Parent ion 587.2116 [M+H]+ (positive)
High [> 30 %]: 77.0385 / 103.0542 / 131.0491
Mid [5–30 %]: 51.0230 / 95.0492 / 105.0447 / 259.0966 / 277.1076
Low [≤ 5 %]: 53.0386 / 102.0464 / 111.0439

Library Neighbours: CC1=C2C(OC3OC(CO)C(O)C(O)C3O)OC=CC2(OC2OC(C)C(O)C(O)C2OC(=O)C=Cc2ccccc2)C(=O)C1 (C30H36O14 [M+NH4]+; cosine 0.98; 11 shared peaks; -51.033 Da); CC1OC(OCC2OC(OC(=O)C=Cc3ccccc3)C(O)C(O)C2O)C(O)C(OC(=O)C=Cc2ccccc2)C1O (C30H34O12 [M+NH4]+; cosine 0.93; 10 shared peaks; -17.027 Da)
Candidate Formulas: C28H35F4N2O3PS (+0.2 ppm), C21H40Cl2N8O3S2 (+0.2 ppm), C30H34O12 (-1.2 ppm), C27H37ClF2N4O2S2 (+4.9 ppm); 348 CHNOPSFCl formulas within 5 ppm
Formula: C30H34O12
Precursor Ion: C30H35O12+
Fragments: 277.1076 C15H17O5+, 259.0966 C15H15O4+, 131.0491 C9H7O+, 103.0542 C8H7+, 95.0492 C6H7O+, 77.0385 C6H5+, 53.0386 C4H5+, 51.0230 C4H3+
Diagnostic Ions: 77.0385 = phenyl
Class: Phenylpropanoids and polyketides > Cinnamic acids and derivatives > Cinnamic acid esters
Smiles: CC1OC(OCC2OC(OC(=O)C=Cc3ccccc3)C(O)C(O)C2O)C(OC(=O)C=Cc2ccccc2)C(O)C1O
Instrument: Orbitrap ID-X, MSn scans merged into one pseudo-MS2
Collision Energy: merged NCE 20/30/40/60
